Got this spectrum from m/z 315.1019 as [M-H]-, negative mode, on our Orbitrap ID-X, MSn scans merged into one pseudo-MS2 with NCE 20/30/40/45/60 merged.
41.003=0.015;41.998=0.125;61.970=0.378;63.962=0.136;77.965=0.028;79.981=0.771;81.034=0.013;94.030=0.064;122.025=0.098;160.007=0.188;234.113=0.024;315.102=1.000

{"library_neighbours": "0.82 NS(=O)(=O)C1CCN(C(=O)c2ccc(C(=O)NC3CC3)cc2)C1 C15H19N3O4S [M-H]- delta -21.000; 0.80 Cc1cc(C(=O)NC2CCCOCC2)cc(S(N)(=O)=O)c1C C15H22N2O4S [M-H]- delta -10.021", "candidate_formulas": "C11H22F2N2O2S2 (+0.3 ppm), C13H20N2O5S (-0.4 ppm), C8H19Cl2FN8 (-0.6 ppm); 28 CHNOPSFCl formulas within 5 ppm", "formula": "C13H20N2O5S", "precursor_ion": "C13H19N2O5S-", "rdbe": "5", "smiles": "CCC1(NC(=O)c2cc(S(N)(=O)=O)c(C)o2)CCOCC1"}
